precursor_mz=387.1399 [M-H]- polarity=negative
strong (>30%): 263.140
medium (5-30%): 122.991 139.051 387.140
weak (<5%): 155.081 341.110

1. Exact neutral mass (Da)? 388.1457
2. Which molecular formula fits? C20H24N2O4S
3. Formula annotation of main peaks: 341.110 C19H19NO3S-, 263.140 C14H19N2O3-, 139.051 C6H7N2O2-, 122.991 C6H3OS-
4. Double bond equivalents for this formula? 10
5. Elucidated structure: COc1ccc(C(O)CNC(=O)C2CCCN2C(=O)Cc2cccs2)cc1
6. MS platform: Orbitrap ID-X
7. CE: 20% (normalized)
